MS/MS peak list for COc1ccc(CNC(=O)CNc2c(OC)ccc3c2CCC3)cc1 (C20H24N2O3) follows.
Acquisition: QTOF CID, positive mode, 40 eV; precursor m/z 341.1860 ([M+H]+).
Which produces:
m/z = 77.0385 78.0459 91.0544 121.0653 161.0842 176.1075
height = 3 2 3 100 8 15
